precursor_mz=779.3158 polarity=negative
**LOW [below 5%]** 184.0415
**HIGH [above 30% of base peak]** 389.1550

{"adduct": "[2M-H]-", "neutral_mass": "390.1613", "formula": "C20H26N2O4S", "groups": "amide; sulfonamide; benzene ring", "smiles": "c1(C)cc(OCCC)ccc1CNC(=O)c1cc(S(=O)(=O)NC)ccc1C", "instrument": "Bruker timsTOF Pro 2", "collision_energy": "40 eV", "ccs": "263.9"}
